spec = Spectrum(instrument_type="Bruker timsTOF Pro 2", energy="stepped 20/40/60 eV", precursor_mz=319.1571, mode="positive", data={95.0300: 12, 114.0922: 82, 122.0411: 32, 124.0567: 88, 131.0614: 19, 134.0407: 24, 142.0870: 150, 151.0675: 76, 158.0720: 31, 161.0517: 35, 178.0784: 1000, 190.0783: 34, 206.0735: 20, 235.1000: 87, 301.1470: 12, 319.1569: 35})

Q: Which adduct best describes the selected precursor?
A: [M+H]+
Q: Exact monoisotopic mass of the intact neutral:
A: 318.1492
Q: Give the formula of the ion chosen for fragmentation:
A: C16H20FN4O2+
Q: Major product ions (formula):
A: 235.1000 C11H12FN4O+; 178.0784 C9H9FN3+; 161.0517 C9H6FN2+; 142.0870 C7H12NO2+; 114.0922 C6H12NO+
Q: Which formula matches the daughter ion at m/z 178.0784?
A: C9H9FN3+
Q: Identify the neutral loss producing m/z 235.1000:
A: C5H8O
Q: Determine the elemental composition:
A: C16H19FN4O2
Q: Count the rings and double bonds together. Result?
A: 9
Q: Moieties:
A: amide, benzene ring, pyrazole, aryl fluoride
Q: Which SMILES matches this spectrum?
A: N(C(=O)CNC(=O)C(C)(C)C)c1cnn(-c2ccccc2F)c1
